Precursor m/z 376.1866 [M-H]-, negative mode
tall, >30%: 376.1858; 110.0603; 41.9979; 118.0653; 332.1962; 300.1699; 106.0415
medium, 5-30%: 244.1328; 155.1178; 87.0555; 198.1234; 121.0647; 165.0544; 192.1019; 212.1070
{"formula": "C19H27N3O5", "fragments": "118.0653 C8H8N-, 110.0603 C6H8NO-, 41.9979 CNO-", "diagnostic_ions": "41.9979 = cyanate", "rdbe": "8", "smiles": "C1CC(C(=O)NCCc2ccc(C(=O)O)cc2OC)CCN1C(=O)N(C)C", "instrument": "Orbitrap ID-X", "collision_energy": "NCE 30%"}
